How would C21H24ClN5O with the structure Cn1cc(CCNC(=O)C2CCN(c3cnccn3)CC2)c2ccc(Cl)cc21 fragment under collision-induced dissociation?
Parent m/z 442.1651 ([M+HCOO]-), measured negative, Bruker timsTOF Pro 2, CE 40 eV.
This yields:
(94.0402,100%)
(396.1598,37%)
(301.1109,23%)
(162.1041,19%)
(233.0491,16%)
(110.0604,5%)
(289.1119,5%)
(233.0381,2%)
(397.1713,2%)
CCS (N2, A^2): 209.4
